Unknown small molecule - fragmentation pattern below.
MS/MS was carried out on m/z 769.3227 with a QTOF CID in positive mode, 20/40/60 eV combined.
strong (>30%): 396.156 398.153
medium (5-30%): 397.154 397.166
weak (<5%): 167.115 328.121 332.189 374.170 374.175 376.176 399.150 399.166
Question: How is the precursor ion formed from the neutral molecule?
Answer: [2M+Na]+
Question: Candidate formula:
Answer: C19H24ClN5O
Question: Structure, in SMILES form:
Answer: N1(C(=O)Nc2cnn(Cc3ccc(Cl)cc3)c2)CCC2(CCN(C)C2)C1
